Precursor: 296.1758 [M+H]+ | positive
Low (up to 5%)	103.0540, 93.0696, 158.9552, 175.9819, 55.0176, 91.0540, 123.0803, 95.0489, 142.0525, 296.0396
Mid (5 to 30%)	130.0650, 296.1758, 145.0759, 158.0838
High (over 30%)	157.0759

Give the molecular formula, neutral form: C18H21N3O
Assign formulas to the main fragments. 157.0759 C10H9N2+, 145.0759 C9H9N2+, 130.0650 C9H8N+
Neutral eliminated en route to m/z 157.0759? C8H13NO
What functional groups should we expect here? amide, benzene ring, imidazole
Structure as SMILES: O=C(NCc1ccc(-c2cnc[nH]2)cc1)C1CC12CCCC2
MS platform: Orbitrap ID-X
Collision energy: NCE 20/30/60 merged
